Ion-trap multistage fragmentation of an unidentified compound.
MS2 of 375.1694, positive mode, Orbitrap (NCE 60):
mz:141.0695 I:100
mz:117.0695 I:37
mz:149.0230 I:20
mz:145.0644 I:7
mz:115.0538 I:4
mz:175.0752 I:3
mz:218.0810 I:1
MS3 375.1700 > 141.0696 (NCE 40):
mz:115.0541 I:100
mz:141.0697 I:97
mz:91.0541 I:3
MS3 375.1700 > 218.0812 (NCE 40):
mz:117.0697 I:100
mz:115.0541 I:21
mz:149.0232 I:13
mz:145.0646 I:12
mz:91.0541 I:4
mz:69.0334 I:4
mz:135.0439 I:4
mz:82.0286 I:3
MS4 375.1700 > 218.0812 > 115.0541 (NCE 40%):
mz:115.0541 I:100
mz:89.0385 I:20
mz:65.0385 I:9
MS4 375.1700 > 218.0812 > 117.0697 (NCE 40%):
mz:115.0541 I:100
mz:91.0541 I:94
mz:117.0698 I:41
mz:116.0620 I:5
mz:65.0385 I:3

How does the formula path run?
C23H23N2O3+ -(C12H14N2O3)-> C11H9+
C23H23N2O3+ -(C11H11N)-> C12H12NO3+ -(C3H5NO3)-> C9H7+
C23H23N2O3+ -(C11H11N)-> C12H12NO3+ -(C3H3NO3)-> C9H9+
- Precursor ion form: [M+H]+
- Neutral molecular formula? C23H22N2O3
- Putative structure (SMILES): O=C(NCc1cccc2ccccc12)N1CCC(c2ccc3c(c2)OCO3)C1
